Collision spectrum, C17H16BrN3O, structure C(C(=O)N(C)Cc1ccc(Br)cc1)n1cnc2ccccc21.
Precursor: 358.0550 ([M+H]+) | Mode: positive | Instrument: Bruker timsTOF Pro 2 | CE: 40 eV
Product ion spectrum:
+++ [>30%]: m/z 168.9653 [C7H6Br+]
++ [5-30%]: m/z 119.0607 [C7H7N2+] 120.0585 131.0610 [C8H7N2+] 132.0683 [C8H8N2+] 159.0557 [C9H7N2O+] 161.0844 [C10H11NO+] 240.0023 [C10H11BrNO+] 358.0552 [C17H17BrN3O+]
+ [<5%]: m/z 104.0626 [C8H8+] 132.0572
CCS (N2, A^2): 174.6
